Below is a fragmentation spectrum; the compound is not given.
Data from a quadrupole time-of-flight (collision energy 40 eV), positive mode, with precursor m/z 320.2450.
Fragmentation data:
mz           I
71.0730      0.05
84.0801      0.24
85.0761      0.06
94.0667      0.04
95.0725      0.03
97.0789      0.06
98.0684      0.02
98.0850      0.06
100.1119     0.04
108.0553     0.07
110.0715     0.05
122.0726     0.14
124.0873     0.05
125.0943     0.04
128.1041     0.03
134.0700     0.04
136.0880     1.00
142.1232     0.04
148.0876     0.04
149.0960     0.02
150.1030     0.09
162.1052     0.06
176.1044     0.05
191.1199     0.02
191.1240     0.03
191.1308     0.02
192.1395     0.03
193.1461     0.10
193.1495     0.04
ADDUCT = [M+H]+
NEUTRAL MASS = 319.2372
FORMULA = C17H29N5O
RDBE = 6
SMILES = CC1CN(Cc2cnc(N3CCN(C)CC3)nc2)C(C)(C)CO1
